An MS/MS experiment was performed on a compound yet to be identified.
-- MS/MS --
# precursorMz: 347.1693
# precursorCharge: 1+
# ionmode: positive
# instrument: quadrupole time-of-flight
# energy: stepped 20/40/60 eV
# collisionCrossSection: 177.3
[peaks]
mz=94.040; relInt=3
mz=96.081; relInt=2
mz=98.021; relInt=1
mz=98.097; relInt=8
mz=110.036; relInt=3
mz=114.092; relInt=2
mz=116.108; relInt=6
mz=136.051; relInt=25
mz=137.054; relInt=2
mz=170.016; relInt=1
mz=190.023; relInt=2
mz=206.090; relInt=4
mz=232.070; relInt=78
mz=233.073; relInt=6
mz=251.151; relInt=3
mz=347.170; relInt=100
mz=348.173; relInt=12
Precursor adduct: [M+H]+
Which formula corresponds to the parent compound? C15H21F3N4O2
Can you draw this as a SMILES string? CC1CC(C(F)(F)F)n2ncc(C(=O)N(C)C3CCCC3O)c2N1
